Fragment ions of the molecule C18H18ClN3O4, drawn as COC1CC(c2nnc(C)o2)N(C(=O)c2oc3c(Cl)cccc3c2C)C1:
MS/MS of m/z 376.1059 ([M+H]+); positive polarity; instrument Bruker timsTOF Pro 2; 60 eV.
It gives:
(101.0390,14) C8H5+
(102.0468,19) C8H6+
(137.0158,34) C8H6Cl+
(149.0157,5) C9H6Cl+
(165.0108,10) C9H6ClO+
(193.0056,100) C10H6ClO2+
